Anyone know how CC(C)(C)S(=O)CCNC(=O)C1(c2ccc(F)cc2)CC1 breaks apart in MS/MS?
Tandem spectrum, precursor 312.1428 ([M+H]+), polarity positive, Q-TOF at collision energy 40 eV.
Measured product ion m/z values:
m/z | relative abundance | Ion
:-: | :-: | :-:
76.0229 | 3 | C2H6NS+
109.0460 | 4 | C7H6F+
115.0552 | 11 | 
133.0455 | 6 | C9H6F+
135.0611 | 100 | C9H8F+
206.0981 | 4 | C12H13FNO+
CCS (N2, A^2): 174.8
